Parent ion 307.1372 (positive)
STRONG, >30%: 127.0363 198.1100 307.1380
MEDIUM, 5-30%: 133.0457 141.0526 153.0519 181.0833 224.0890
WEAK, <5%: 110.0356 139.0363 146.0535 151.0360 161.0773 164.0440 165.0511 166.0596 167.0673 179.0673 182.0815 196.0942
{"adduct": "[M+H]+", "neutral_mass": "306.1292", "candidate_formulas": "C15H16F2N4O (+2.3 ppm), C15H24F2S2 (+3.8 ppm), C10H16F6N4 (+6.6 ppm); 33 CHNOPSFCl formulas within 10 ppm", "formula": "C15H16F2N4O", "smiles": "O=C(Nc1cn[nH]c1)N1CCC(c2ccc(F)c(F)c2)CC1", "instrument": "Bruker timsTOF Pro 2", "collision_energy": "stepped 20/40/60 eV", "ccs": "176.9"}
